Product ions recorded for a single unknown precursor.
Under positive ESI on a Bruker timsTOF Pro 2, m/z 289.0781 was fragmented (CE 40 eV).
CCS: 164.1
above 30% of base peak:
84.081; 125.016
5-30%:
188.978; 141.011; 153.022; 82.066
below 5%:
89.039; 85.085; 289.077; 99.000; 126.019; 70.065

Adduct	[M+H]+
Formula	C12H17ClN2O2S
Smiles	Cc1ccc(S(=O)(=O)NCC2CCCN2)c(Cl)c1
Name	2-chloro-4-methyl-N-[(pyrrolidin-2-yl)methyl]benzene-1-sulfonamide
